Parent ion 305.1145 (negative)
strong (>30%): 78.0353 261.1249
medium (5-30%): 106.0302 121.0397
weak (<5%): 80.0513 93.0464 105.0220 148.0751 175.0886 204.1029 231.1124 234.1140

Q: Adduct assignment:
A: [M-H]-
Q: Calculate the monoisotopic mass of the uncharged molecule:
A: 306.1216
Q: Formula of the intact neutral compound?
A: C15H18N2O5
Q: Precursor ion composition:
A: C15H17N2O5-
Q: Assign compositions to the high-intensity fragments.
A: 261.1249 C14H17N2O3-; 121.0397 C6H5N2O-; 78.0353 C5H4N-
Q: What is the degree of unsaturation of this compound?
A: 8
Q: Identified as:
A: 6-({2,6-dioxaspiro[4.5]decan-9-yl}carbamoyl)pyridine-2-carboxylic acid
Q: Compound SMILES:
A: O=C(O)c1cccc(C(=O)NC2CCOC3(CCOC3)C2)n1
Q: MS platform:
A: Bruker timsTOF Pro 2
Q: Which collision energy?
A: 40 eV
Q: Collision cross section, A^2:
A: 174.9
